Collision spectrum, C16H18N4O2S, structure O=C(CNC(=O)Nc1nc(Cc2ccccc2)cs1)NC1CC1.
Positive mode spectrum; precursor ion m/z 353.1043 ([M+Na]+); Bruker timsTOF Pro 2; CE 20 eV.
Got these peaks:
- big peaks, above 30% of base peak: 137.0693 [C5H10N2NaO+] 163.0489 [C6H8N2NaO2+]
- mid-size peaks, 5-30%: 213.0461 [C10H10N2NaS+] 239.0260 [C11H8N2NaOS+] 353.1050 [C16H18N4NaO2S+]
Collision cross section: 175.9
